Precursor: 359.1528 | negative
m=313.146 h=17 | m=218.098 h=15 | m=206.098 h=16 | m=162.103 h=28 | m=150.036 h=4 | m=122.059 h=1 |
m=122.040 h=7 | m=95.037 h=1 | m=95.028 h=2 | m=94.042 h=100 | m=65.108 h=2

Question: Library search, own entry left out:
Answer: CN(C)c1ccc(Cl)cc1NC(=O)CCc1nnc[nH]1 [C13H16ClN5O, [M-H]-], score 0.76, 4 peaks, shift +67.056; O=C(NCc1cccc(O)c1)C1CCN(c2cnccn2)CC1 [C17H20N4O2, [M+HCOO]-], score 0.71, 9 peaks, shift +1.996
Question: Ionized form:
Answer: [M+HCOO]-
Question: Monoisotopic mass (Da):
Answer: 314.1543
Question: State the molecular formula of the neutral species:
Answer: C17H19FN4O
Question: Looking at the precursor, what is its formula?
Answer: C18H20FN4O3-
Question: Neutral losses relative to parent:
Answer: CH2O2 (formic acid from the adduct) to 313.146
Question: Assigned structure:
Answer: O=C(NCc1cccc(F)c1)C1CCN(c2cnccn2)CC1
Question: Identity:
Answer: N-[(3-fluorophenyl)methyl]-1-(pyrazin-2-yl)piperidine-4-carboxamide
Question: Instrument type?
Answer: Bruker timsTOF Pro 2
Question: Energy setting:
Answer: 40 eV
Question: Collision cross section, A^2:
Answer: 190.9
